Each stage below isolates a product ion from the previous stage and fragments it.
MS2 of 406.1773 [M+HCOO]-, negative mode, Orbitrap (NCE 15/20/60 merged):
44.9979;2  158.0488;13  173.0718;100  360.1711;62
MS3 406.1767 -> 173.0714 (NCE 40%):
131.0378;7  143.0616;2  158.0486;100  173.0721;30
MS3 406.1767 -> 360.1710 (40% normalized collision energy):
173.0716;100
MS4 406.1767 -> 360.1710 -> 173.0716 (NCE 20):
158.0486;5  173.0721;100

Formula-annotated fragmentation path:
C23H24N3O4- -(C13H15NO3)-> C10H9N2O-
C23H24N3O4- -(CH2O2)-> C22H22N3O2- -(C12H13NO)-> C10H9N2O-
FORMULA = C22H23N3O2
SMILES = Cn1c(=O)ccc2ccc(NC(=O)NC3(C)CCCc4ccccc43)cc21
